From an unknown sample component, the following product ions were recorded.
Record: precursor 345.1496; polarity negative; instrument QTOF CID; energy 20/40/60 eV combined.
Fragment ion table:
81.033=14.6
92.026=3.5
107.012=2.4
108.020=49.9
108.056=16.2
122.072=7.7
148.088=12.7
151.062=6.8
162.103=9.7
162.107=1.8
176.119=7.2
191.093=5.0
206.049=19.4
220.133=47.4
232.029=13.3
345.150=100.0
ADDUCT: [M-H]-
FORMULA: C18H23ClN4O
GROUPS: urea; benzene ring; pyrazole; aryl chloride
SMILES: CCN(CCC1CC1)C(=O)Nc1cnn(Cc2ccc(Cl)cc2)c1
NAME: 1-{1-[(4-chlorophenyl)methyl]-1H-pyrazol-4-yl}-3-(2-cyclopropylethyl)-3-ethylurea
